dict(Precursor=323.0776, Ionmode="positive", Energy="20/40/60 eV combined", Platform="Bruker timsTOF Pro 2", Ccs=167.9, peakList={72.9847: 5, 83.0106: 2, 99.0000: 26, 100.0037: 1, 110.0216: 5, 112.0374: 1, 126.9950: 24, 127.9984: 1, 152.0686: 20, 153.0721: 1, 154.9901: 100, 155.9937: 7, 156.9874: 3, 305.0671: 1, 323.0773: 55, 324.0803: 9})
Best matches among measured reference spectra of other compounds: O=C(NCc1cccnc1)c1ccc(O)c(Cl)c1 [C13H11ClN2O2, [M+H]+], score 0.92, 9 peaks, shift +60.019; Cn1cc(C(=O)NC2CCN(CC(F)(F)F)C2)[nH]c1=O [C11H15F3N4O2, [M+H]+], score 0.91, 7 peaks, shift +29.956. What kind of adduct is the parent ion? [M+H]+. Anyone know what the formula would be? C13H14ClF3N2O2. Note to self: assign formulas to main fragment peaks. 154.9901 C7H4ClO2+; 152.0686 C6H9F3N+; 126.9950 C6H4ClO+; 110.0216 C3H3F3N+. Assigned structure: C1(NC(=O)c2cc(O)ccc2Cl)CCN(CC(F)(F)F)C1.
